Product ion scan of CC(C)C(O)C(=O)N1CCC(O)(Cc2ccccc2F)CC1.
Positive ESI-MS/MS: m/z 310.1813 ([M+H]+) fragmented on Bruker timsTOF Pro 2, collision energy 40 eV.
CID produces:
[147.0610,999] = C10H8F+|[192.1190,997] = C12H15FN+|[109.0456,752] = C7H6F+|[150.0721,704] = C9H9FN+|[176.0881,605] = C11H11FN+|[135.0611,375] = C9H8F+|[163.0923,331] = C11H12F+|[175.0924,254] = C12H12F+|[133.0455,222] = C9H6F+|[160.0686,211] = C11H9F+|[218.0986,196] = C13H13FNO+|[190.1035,174] = C12H13FN+|[161.0767,162] = C11H10F+|[149.0765,117] = C10H10F+|[123.0615,114] = C8H8F+|[170.0972,102]|[173.0763,99] = C12H10F+|[82.0654,88] = C5H8N+|[146.0535,75] = C10H7F+|[83.0740,70] = C5H9N+
Ion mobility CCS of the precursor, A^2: 173.4
